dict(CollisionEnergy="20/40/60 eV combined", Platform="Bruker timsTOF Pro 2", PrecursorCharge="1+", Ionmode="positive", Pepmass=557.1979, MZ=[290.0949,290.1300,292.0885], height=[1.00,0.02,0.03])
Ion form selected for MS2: [2M+Na]+. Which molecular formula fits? C12H17N3O2S.
